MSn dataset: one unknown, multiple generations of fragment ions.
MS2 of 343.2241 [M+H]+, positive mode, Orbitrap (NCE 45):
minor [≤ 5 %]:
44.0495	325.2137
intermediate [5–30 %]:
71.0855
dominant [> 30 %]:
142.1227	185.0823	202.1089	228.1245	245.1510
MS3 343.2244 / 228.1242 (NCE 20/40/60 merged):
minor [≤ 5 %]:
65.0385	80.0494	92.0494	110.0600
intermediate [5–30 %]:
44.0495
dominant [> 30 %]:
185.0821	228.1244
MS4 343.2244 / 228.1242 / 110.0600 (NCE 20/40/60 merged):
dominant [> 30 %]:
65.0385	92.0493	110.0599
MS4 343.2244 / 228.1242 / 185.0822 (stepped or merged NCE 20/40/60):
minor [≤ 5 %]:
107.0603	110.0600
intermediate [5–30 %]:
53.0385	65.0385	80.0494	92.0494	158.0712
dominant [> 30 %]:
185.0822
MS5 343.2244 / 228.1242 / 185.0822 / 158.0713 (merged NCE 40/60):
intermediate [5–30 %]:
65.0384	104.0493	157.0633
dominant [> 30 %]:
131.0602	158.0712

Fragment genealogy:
C18H27N6O+, minus C6H13NO gives C12H14N5+, minus C2H5N gives C10H9N4+, minus CHN gives C9H8N3+
Question: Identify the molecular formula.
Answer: C18H26N6O
Question: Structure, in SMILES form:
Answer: CCC(CC)C(=O)NCCNc1ccc(Nc2cccc(C)n2)nn1
